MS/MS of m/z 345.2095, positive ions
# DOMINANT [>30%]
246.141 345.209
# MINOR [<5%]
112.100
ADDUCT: [M+H]+
NEUTRAL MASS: 344.2012
FORMULA: C19H25FN4O
FRAGMENTS: 246.141 C14H17FN3+
SMILES: C1CCN(C(=O)C(C)N2CCN(Cc3cc(F)ccc3C#N)CC2)C1
INSTRUMENT: Bruker timsTOF Pro 2
COLLISION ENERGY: 20 eV
CCS: 186.8
